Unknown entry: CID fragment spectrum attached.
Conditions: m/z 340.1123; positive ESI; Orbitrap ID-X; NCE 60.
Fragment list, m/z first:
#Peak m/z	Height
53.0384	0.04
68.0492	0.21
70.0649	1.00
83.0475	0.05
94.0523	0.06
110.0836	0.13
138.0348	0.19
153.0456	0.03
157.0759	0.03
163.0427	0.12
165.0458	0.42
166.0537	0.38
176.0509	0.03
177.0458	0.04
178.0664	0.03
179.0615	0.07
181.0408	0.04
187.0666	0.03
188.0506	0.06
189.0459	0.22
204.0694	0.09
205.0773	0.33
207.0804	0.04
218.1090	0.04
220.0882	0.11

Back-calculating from [M+H]+, 340.1123 - 1.0073 yields a neutral mass of 339.1050 Da.
Considering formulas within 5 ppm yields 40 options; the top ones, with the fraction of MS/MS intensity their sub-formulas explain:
C15H18FN3O3S -0.8 ppm, 99%
C13H12F3N7O -1.5 ppm, 99%
C9H19FN7O2PS +2.3 ppm, 99%
C15H16ClF2N5 -3.6 ppm, 99%
C10H21N5O4S2 +4.5 ppm, 99%
Fragments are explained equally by C15H18FN3O3S and C13H12F3N7O; identified formula C15H18FN3O3S (-0.8 ppm, RDBE 8).
Main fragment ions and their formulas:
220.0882 C11H11FN3O+, loss of C4H8O2S
205.0773 C11H10FN2O+, loss of C4H9NO2S
189.0459 C10H6FN2O+, loss of C5H13NO2S
188.0506 C11H7FNO+, loss of C4H12N2O2S
179.0615 C9H8FN2O+, loss of C6H11NO2S
165.0458 C8H6FN2O+, loss of C7H13NO2S
138.0348 C7H5FNO+, loss of C8H14N2O2S
70.0649 C4H8N+, loss of C11H11FN2O3S; pyrrolinium (proline/pyrrolidine immonium)
68.0492 C4H6N+, loss of C11H13FN2O3S
Annotated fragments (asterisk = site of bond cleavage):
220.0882 *N(*)C1CCN(c2nc3ccc(F)cc3o2)C1
205.0773 *C1CCN(c2nc3ccc(F)cc3o2)C1
189.0459 *CCN(C*)c1nc2ccc(F)cc2o1
138.0348 *c1nc2ccc(F)cc2o1
Top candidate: N-[1-(6-fluoro-1,3-benzoxazol-2-yl)pyrrolidin-3-yl]-N-methylcyclopropanesulfonamide, C15H18FN3O3S, SMILES CN(C1CCN(c2nc3ccc(F)cc3o2)C1)S(=O)(=O)C1CC1
